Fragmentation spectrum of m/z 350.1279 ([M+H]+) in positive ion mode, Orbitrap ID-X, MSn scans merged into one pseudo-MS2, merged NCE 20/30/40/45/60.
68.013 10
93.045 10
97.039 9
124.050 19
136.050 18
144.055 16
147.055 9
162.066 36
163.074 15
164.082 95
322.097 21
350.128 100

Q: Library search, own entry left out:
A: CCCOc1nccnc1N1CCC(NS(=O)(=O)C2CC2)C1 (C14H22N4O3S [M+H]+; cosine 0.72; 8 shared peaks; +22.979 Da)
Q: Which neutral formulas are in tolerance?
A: C15H19N5O3S (-0.7 ppm), C15H17ClFN7 (-3.4 ppm), C9H25Cl2N7OS (-3.5 ppm), C13H26Cl2FNO4 (-4.8 ppm); 39 CHNOPSFCl formulas within 5 ppm
Q: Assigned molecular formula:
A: C15H19N5O3S
Q: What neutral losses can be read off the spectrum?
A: C2H4 (ethylene) to 322.097
Q: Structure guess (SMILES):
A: CCOc1nccnc1N1CCC(NS(=O)(=O)c2cccnc2)C1
Q: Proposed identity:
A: N-[1-(3-ETHOXYPYRAZIN-2-YL)PYRROLIDIN-3-YL]PYRIDINE-3-SULFONAMIDE
